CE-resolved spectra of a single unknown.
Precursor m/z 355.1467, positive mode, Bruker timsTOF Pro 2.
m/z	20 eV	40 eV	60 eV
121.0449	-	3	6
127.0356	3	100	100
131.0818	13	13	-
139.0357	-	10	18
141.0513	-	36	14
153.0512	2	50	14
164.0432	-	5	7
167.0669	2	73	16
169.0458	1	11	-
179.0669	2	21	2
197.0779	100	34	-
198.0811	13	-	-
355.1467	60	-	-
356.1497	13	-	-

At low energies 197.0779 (C11H11F2O+) dominates the spectrum; 127.0356 (C7H5F2+) does so at high energies.
Question: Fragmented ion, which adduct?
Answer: [M+H]+
Question: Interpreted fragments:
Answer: 197.0779 C11H11F2O+, 179.0669 C11H9F2+, 169.0458 C9H7F2O+, 167.0669 C10H9F2+, 153.0512 C9H7F2+, 141.0513 C8H7F2+, 139.0357 C8H5F2+, 131.0818 C5H11N2O2+
Question: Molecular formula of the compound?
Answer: C17H20F2N2O4
Question: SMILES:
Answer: NC(=O)C1(O)CCN(C(=O)C2(c3ccc(F)cc3F)CCOCC2)C1
